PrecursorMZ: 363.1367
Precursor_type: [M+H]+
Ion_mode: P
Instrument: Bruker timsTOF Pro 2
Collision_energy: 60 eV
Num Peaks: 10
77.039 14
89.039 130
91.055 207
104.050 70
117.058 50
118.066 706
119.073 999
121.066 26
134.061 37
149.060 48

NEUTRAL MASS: 362.1300
FORMULA: C18H22N2O4S
RDBE: 9
SMILES: COCc1cccc(C(=O)NC(C)c2ccccc2NS(C)(=O)=O)c1
